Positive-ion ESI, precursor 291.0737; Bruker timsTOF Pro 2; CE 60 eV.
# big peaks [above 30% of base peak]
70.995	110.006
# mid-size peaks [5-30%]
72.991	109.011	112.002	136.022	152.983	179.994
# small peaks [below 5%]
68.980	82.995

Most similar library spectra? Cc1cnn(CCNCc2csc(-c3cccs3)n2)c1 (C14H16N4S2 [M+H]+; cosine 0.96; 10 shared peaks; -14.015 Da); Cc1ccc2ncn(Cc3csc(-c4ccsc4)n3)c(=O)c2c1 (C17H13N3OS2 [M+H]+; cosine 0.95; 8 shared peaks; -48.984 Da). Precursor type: [M+H]+. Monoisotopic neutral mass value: 290.0660. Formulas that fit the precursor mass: C13H14N4S2 (+1.5 ppm), C8H18O9S (-2.5 ppm), C8H20FN2O2PS2 (-8.1 ppm); 57 CHNOPSFCl formulas within 10 ppm. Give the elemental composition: C13H14N4S2. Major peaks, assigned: 179.994 C8H6NS2+; 110.006 C5H4NS+; 82.995 C4H3S+; 68.980 C3HS+. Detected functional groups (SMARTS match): secondary amine; thiophene; pyrazole; thiazole. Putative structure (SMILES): c1csc(-c2nc(CNCCn3cccn3)cs2)c1.
